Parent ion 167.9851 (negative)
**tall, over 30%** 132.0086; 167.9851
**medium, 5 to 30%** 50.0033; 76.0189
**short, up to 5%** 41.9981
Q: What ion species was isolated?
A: [M-H]-
Q: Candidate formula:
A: C7H4ClNO2
Q: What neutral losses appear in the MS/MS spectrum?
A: ClH (hydrogen chloride) to 132.0086
Q: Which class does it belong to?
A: Benzoxazoles / Benzoxazolones
Q: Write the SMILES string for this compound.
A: O=c1[nH]c2cc(Cl)ccc2o1
Q: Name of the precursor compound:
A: chlorzoxazone
Q: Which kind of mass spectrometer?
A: Orbitrap ID-X, MSn scans merged into one pseudo-MS2
Q: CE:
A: stepped or merged NCE 20/40/45/60
